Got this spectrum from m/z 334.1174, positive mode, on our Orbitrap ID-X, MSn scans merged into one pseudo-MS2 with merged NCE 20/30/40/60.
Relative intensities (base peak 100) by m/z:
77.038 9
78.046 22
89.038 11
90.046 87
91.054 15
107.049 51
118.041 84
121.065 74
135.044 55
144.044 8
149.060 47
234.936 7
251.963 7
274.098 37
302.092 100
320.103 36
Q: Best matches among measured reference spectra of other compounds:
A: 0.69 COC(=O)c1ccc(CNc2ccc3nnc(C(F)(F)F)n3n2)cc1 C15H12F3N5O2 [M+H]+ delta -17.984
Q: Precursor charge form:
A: [M+H]+
Q: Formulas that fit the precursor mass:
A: C9H21FN3O7P (0.0 ppm), C12H12FN9O2 (+1.0 ppm), C9H21F2N5O2S2 (-1.1 ppm), C15H19F3NO2P (-1.3 ppm), C19H15N3O3 (-3.7 ppm); 38 CHNOPSFCl formulas within 5 ppm
Q: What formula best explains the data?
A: C19H15N3O3
Q: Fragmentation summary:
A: 302.092 C18H12N3O2+, 274.098 C17H12N3O+, 149.060 C9H9O2+, 135.044 C8H7O2+, 121.065 C8H9O+, 118.041 C8H6O+, 107.049 C7H7O+, 90.046 C7H6+
Q: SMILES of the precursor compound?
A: COC(=O)c1ccc(Cn2c(-c3nnco3)cc3ccccc32)cc1
